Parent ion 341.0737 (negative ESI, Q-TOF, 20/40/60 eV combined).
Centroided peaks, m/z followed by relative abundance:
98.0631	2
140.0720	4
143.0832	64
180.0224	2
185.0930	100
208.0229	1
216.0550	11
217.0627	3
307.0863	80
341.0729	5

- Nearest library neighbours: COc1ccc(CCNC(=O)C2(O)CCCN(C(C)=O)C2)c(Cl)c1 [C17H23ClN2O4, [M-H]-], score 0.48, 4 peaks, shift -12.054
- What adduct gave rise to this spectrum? [M-H]-
- What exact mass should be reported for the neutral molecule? 342.0805
- Candidate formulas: C15H19ClN2O3S (+1.4 ppm), C16H11F5N2O (+5.3 ppm), C15H22Cl2F2S (+6.6 ppm), C12H19FO8S (+7.3 ppm); 107 CHNOPSFCl formulas within 10 ppm
- Determine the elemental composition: C15H19ClN2O3S
- Identify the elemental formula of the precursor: C15H18ClN2O3S-
- Structural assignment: NC(=O)C1(O)CCN(C(=O)CSCc2ccc(Cl)cc2)CC1
- Title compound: 1-(2-{[(4-chlorophenyl)methyl]sulfanyl}acetyl)-4-hydroxypiperidine-4-carboxamide
